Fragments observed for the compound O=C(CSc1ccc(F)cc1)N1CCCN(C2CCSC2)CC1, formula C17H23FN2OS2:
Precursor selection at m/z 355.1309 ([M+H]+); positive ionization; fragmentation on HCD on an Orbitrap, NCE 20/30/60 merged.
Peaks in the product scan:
mz | Abund | Annotation
----- | ----- | -----
44.9792 | 17 | CHS+
53.0384 | 3 | C4H5+
58.0649 | 6 | C3H8N+
58.9947 | 3 | C2H3S+
85.0103 | 6 | C4H5S+
87.0260 | 100 | C4H7S+
99.0674 | 2 | C5H9NO+
101.1070 | 8 | C5H13N2+
130.0683 | 2 | C6H12NS+
141.0166 | 4 | C7H6FS+
187.1262 | 11 | C9H19N2S+
226.0697 | 16 | C11H13FNOS+
269.1119 | 16 | C13H18FN2OS+
355.1305 | 59 | C17H24FN2OS2+
